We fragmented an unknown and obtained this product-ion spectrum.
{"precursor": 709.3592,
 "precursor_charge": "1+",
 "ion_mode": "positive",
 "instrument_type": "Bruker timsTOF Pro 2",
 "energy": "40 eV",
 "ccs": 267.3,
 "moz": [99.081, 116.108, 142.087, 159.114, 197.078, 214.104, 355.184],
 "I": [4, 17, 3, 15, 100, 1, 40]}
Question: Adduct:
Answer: [2M+H]+
Question: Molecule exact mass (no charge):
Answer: 354.1755
Question: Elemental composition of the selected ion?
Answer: C36H49F4N4O6+
Question: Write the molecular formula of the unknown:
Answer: C18H24F2N2O3
Question: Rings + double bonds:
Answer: 7
Question: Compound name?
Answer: 3-[6-(difluoromethoxy)-1,2,3,4-tetrahydronaphthalen-1-yl]-1-[(oxan-4-yl)methyl]urea
Question: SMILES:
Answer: O=C(NCC1CCOCC1)NC1CCCc2cc(OC(F)F)ccc21
